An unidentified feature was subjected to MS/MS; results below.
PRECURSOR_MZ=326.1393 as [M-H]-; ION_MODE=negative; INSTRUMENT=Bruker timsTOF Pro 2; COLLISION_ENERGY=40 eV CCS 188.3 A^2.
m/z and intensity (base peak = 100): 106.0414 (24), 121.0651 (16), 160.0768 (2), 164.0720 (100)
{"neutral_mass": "327.1471", "precursor_ion": "C19H20NO4-", "fragments": "164.0720 C9H10NO2-, 121.0651 C8H9O-, 106.0414 C7H6O-", "formula": "C19H21NO4", "rdbe": "10", "groups": "carboxylic acid, amide, methoxy, benzene ring", "smiles": "COc1cccc(C(=O)NC(CC(=O)O)c2cccc(C)c2)c1C"}
